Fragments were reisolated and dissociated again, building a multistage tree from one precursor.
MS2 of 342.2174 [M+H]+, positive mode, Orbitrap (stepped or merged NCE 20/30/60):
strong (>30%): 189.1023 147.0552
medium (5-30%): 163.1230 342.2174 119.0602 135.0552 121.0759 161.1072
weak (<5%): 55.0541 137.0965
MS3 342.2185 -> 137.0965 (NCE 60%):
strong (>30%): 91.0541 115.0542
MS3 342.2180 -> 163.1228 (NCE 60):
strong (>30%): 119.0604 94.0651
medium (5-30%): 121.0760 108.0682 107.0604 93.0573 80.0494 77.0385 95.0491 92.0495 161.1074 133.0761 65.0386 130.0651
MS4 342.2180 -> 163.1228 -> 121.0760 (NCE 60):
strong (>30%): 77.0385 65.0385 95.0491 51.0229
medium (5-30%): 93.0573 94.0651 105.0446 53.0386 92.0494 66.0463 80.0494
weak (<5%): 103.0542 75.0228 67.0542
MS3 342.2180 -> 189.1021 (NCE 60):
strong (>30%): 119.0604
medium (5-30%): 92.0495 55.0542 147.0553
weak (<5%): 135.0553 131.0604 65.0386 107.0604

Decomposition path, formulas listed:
C20H28N3O2+ -(C11H15N3O)-> C9H13O+
C20H28N3O2+ -(C10H13NO2)-> C10H15N2+ -(C3H6)-> C7H9N2+
C20H28N3O2+ -(C9H15NO)-> C11H13N2O+
Question: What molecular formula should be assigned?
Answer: C20H27N3O2
Question: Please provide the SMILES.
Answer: O=C(Nc1ccccc1N1CCCC1)NC1C2CCOC2C12CCC2
